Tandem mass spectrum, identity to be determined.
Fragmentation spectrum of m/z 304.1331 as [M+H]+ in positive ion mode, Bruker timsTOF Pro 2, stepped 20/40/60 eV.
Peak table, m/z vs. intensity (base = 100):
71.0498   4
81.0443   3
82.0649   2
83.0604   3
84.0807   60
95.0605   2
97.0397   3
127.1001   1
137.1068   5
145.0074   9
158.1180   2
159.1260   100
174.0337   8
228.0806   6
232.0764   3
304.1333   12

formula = C12H21N3O4S
smiles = COCC1CN(S(=O)(=O)c2ccnn2C)CC(C)(C)O1
